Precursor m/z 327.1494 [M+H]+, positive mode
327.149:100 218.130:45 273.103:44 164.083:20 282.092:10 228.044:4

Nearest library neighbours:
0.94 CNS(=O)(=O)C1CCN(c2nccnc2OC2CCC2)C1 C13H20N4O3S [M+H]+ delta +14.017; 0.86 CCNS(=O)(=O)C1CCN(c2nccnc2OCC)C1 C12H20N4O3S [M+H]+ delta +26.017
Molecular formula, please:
C14H22N4O3S
What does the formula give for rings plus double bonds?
6
Predicted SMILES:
CCNS(=O)(=O)C1CCN(c2nccnc2OC2CCC2)C1
Instrument:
Bruker timsTOF Pro 2
Energy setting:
20 eV
CCS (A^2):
175.5
